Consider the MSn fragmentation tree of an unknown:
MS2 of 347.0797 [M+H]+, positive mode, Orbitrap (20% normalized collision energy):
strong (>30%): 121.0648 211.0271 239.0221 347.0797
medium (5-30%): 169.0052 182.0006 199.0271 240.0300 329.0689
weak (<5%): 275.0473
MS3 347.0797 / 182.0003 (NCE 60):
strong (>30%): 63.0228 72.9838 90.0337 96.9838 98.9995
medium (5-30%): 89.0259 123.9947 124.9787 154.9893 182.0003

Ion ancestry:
C17H16ClN2O4+, minus C9H11NO2 gives C8H5ClNO2+
{"formula": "C17H15ClN2O4", "smiles": "O(CC(=O)NN=Cc1cc2c(cc1Cl)OCO2)c1ccc(C)cc1"}
